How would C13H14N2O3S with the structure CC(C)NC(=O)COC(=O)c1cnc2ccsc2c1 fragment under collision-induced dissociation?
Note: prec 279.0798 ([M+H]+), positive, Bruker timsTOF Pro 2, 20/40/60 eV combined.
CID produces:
over 30%: 180.012 [C8H6NO2S+]. 5 to 30%: 134.006 [C7H4NS+]; 136.022 [C7H6NS+]; 162.001 [C8H4NOS+]; 279.080 [C13H15N2O3S+]. up to 5%: 92.050.
